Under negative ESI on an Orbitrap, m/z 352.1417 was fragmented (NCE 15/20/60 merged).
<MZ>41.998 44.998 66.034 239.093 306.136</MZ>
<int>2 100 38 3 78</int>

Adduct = [M+HCOO]-
Candidate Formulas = C17H17N5O (+0.6 ppm), C11H22ClF4N3 (-1.1 ppm), C13H22FNO6 (+1.2 ppm); 12 CHNOPSFCl formulas within 5 ppm
Formula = C17H17N5O
Precursor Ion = C18H18N5O3-
Fragments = 306.136 C17H16N5O-, 66.034 C4H4N-
Groups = amide, aniline nitrogen, benzene ring, pyrimidine
Smiles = O=C(NCCn1cccc1)c1cccc(Nc2ncccn2)c1
